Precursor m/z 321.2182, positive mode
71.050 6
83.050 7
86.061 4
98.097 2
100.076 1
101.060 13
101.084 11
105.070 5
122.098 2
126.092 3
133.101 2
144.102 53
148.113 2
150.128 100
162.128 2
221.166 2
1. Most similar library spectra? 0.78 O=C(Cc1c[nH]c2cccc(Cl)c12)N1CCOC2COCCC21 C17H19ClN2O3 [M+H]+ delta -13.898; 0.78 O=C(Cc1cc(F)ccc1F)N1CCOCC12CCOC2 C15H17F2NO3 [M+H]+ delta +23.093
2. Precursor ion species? [M+H]+
3. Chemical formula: C18H28N2O3
4. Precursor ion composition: C18H29N2O3+
5. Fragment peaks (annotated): 150.128 C10H16N+, 144.102 C7H14NO2+, 101.084 C5H11NO+, 101.060 C5H9O2+, 83.050 C5H7O+
6. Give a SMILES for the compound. C1(CO)(N(C)CC(=O)Nc2c(CC)cccc2CC)CCOC1
7. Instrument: Bruker timsTOF Pro 2
8. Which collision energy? 40 eV
9. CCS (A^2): 175.4
